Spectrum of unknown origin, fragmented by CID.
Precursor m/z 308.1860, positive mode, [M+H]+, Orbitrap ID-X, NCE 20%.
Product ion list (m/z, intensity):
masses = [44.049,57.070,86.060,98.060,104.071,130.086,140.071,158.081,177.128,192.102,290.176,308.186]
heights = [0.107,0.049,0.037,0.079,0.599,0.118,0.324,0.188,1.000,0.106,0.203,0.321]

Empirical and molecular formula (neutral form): C17H25NO4. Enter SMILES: C(=O)(O)CCN(C)C(=O)C(C)Oc1cccc(C(C)(C)C)c1.
